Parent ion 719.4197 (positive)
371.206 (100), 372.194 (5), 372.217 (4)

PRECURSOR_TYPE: [2M+Na]+
What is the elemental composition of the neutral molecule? C18H28N4O3
Instrument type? Bruker timsTOF Pro 2
Which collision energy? 20 eV
